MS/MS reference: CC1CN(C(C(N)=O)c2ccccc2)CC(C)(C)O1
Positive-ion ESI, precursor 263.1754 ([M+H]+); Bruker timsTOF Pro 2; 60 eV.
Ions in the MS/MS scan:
77.0389:420[C6H5+] 79.0544:999[C6H7+] 84.0808:566[C5H10N+] 91.0547:490[C7H7+] 104.0498:28[C7H6N+] 106.0656:862[C7H8N+] 115.0547:33[C9H7+] 117.0575:24[C8H7N+] 117.0704:29[C9H9+] 118.0659:33[C8H8N+] 128.0614:53[C10H8+] 129.0690:44[C10H9+]
CCS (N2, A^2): 161.2
